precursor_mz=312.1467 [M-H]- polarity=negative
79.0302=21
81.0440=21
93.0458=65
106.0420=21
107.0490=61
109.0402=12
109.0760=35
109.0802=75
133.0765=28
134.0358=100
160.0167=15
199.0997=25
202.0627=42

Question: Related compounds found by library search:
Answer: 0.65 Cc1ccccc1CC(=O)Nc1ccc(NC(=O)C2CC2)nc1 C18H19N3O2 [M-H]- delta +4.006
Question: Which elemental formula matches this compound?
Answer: C16H19N5O2
Question: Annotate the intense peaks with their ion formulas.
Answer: 202.0627 C10H8N3O2-; 134.0358 C6H4N3O-; 93.0458 C5H5N2-
Question: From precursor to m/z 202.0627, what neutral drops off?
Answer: C6H10N2
Question: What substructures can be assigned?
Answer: amide, pyridine, pyrazole
Question: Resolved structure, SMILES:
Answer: C(=O)(Nc1ccc(NC(=O)C2CC2)nc1)c1cc(C(C)C)[nH]n1
Question: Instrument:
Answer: Bruker timsTOF Pro 2
Question: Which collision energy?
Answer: 60 eV
Question: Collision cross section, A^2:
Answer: 187.1
